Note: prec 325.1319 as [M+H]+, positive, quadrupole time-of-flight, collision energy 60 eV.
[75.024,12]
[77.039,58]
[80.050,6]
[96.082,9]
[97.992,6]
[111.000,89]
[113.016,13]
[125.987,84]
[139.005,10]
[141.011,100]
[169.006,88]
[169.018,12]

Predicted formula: C16H21ClN2O3. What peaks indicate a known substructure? 77.039 = phenyl. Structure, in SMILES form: C1CC2OCCN(C(=O)c3ccc(Cl)c(OC)c3)C2CN1C. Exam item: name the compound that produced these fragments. 4-(4-chloro-3-methoxybenzoyl)-6-methyl-octahydro-2H-pyrido[4,3-b][1,4]oxazine.
